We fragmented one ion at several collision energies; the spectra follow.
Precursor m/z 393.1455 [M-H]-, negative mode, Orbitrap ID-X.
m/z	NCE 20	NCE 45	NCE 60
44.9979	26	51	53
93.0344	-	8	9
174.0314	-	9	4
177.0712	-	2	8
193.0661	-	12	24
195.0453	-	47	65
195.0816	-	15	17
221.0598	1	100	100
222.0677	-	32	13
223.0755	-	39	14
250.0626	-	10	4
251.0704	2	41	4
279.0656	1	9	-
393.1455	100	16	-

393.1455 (C22H21N2O5-) is most intense at low collision energy but is overtaken by 221.0598 (C15H9O2-) at high collision energy.
- Product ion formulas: 251.0704 C16H11O3-, 250.0626 C16H10O3-, 223.0755 C15H11O2-, 222.0677 C15H10O2-, 221.0598 C15H9O2-, 195.0816 C14H11O-, 193.0661 C14H9O-, 44.9979 CHO2-
- Best-fit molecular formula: C22H22N2O5
- Proposed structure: CN(C)CCN1C(=O)C(=O)C(=C(O)c2ccccc2)C1c1ccc2c(c1)OCO2
